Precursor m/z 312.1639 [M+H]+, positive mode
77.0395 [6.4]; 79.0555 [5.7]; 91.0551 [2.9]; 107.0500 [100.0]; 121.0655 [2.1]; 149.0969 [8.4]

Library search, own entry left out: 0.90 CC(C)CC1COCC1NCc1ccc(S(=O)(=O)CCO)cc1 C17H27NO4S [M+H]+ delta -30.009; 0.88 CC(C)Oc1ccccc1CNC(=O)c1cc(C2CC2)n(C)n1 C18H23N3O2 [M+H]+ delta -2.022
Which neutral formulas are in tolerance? C13H26FNO4S (-0.1 ppm), C16H25NO3S (+3.6 ppm), C11H26ClN5OS (+6.3 ppm), C13H23F2NO5 (+7.1 ppm), C13H21N5O4 (-8.8 ppm); 22 CHNOPSFCl formulas within 10 ppm
MolecularFormula: C16H25NO3S
What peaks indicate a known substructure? 91.0551 = benzyl/tropylium; 77.0395 = phenyl
2D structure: CCN(Cc1ccccc1OC(C)C)C1CCS(=O)(=O)C1
Common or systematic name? 3-[ethyl({[2-(propan-2-yloxy)phenyl]methyl})amino]-1lambda6-thiolane-1,1-dione
Instrument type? Bruker timsTOF Pro 2
Energy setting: 40 eV
